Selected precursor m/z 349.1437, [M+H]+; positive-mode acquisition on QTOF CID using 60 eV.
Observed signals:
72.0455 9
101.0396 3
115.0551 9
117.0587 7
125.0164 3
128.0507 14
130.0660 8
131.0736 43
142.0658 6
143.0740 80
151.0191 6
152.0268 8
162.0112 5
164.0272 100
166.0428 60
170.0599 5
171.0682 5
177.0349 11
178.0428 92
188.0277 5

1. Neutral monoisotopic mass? 348.1353
2. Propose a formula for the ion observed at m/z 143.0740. C10H9N+
3. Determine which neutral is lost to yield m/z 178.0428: C7H13N3O2
4. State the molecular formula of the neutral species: C17H21ClN4O2
5. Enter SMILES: CCc1nnc(CN2CC(CC(=O)N(C)C)c3cc(Cl)ccc32)o1
6. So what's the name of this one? 2-{5-chloro-1-[(5-ethyl-1,3,4-oxadiazol-2-yl)methyl]-2,3-dihydro-1H-indol-3-yl}-N,N-dimethylacetamide
